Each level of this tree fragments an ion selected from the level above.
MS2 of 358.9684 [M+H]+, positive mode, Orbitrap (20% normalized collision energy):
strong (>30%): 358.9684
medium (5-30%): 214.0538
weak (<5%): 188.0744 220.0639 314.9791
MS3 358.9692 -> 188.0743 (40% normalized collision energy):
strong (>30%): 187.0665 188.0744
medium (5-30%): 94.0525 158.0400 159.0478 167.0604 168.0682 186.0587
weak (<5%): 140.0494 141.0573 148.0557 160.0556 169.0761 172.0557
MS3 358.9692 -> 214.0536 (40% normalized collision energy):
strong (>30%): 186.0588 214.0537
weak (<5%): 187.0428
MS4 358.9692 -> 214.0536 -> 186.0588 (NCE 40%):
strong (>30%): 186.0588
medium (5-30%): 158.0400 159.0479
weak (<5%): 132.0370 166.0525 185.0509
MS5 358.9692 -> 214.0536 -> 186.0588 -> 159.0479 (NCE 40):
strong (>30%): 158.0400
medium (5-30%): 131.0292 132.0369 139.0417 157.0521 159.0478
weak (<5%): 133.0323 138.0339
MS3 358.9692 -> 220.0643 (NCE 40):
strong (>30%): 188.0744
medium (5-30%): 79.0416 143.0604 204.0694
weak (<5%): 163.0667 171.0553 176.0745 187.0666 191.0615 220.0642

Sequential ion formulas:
C12H9FIN2O2+ -(CIO2)-> C11H9FN2+
C12H9FIN2O2+ -(H2IO)-> C12H7FN2O+ -(CO)-> C11H7FN2+ -(CHN)-> C10H6FN+
What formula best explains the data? C12H8FIN2O2. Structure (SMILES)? O=C(O)c1ccncc1Nc1ccc(I)cc1F.
